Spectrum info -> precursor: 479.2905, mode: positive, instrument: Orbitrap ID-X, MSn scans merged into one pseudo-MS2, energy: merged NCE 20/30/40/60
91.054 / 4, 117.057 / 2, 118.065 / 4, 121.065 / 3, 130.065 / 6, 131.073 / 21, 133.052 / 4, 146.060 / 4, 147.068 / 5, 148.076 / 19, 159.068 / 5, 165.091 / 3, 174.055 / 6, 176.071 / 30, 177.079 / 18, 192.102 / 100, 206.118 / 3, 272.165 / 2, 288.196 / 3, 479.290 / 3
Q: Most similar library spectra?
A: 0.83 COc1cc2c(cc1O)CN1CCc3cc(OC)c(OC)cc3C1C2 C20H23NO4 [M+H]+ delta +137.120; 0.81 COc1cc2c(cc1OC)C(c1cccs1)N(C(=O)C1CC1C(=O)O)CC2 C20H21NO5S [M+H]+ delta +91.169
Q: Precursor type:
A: [M+H]+
Q: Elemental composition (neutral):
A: C29H38N2O4
Q: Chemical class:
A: Organoheterocyclic compounds > Tetrahydroisoquinolines
Q: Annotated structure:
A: CCC1=C(CC2NCCc3cc(OC)c(OC)cc32)CC2c3cc(OC)c(OC)cc3CCN2C1
Q: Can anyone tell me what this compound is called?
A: Dehydroemetine
